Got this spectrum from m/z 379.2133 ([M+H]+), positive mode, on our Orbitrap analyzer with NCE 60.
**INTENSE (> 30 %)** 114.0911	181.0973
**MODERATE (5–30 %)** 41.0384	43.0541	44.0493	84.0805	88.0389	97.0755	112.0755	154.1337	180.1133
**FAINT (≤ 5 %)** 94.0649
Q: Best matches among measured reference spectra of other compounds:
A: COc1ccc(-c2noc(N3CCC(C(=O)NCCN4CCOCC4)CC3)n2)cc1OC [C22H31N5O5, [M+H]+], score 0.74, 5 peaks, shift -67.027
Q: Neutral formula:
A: C19H27FN4O3
Q: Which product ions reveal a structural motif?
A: 84.0805 = tetrahydropyridinium (piperidine type)
Q: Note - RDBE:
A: 8
Q: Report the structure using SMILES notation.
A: CC(C)C(=O)NCCNC(=O)C1CCCN(C(=O)Nc2ccccc2F)C1
